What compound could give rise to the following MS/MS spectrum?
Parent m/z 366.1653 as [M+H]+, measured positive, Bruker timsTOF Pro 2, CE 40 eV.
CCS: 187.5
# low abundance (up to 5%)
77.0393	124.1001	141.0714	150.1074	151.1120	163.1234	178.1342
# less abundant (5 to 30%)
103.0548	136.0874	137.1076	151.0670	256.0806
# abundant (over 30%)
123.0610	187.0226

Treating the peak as [M+H]+ leaves a neutral of 366.1653 - 1.0073 = 365.1580 Da.
71 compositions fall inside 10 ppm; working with C18H24FN3O2S (+1.9 ppm; RDBE 8).
Main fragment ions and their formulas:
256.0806 C12H15FNO2S+, loss of C6H10N2
187.0226 C8H8FO2S+, loss of C10H17N3
178.1342 C10H16N3+, loss of C8H9FO2S
137.1076 C8H13N2+, loss of C10H12FNO2S
136.0874 C7H10N3+, loss of C11H15FO2S
123.0610 C8H8F+, loss of C10H17N3O2S
103.0548 C8H7+, loss of C10H18FN3O2S
Pieces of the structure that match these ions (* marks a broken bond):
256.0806 *C1CCCN1S(=O)(=O)c1cc(C)c(F)c(C)c1
187.0226 *S(=O)(=O)c1cc(C)c(F)c(C)c1
178.1342 *N1CCCC1c1c(C)nn(C)c1C
137.1076 *CC(*)c1c(C)nn(C)c1C
Identified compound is 4-[1-(4-fluoro-3,5-dimethylbenzenesulfonyl)pyrrolidin-2-yl]-1,3,5-trimethyl-1H-pyrazole; C18H24FN3O2S; Cc1cc(S(=O)(=O)N2CCCC2c2c(C)nn(C)c2C)cc(C)c1F
